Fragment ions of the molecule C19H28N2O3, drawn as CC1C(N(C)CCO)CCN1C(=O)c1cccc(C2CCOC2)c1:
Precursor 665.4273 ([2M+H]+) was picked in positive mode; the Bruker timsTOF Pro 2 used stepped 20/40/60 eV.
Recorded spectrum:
strong (>30%): 333.2177 [C19H29N2O3+]
medium (5-30%): 158.0687 175.0765 [C11H11O2+]
weak (<5%): 142.1251 305.1857 [C17H25N2O3+]
Ion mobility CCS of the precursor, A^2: 263.6
